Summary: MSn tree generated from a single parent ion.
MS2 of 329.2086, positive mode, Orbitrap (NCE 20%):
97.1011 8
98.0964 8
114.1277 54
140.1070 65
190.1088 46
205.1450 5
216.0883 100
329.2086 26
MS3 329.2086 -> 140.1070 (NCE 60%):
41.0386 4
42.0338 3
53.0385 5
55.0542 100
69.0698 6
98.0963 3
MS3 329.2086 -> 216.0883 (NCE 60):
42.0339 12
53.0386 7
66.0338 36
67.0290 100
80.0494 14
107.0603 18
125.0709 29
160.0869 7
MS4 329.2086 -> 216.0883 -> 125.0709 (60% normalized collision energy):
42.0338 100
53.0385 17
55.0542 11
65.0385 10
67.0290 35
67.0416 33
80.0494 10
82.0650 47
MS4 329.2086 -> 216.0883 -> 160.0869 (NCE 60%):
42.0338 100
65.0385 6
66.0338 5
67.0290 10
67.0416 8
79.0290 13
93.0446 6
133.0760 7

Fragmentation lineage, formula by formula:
C17H25N6O+ -(C9H11N5)-> C8H14NO+
C17H25N6O+ -(C7H15N)-> C10H10N5O+ -(C4HN3)-> C6H9N2O+
C17H25N6O+ -(C7H15N)-> C10H10N5O+ -(CN2O)-> C9H10N3+
1. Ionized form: [M+H]+
2. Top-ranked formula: C17H24N6O
3. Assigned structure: Cc1cc(C)nc(-n2nccc2NC(=O)N2CC(C)CC2(C)C)n1
